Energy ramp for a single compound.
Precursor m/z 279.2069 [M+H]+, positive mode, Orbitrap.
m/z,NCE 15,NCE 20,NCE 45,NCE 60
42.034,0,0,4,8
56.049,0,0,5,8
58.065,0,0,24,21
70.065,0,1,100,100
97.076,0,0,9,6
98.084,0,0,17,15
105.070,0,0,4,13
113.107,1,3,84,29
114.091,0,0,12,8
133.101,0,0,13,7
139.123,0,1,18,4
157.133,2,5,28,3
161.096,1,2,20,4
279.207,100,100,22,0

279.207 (C16H27N2O2+) rules the low-energy spectrum, and 70.065 (C4H8N+) rules the high-energy one.
State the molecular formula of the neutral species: C16H26N2O2. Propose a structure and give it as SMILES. Cc1cccc(OCC(O)CN2CCN(C)CC2)c1C.
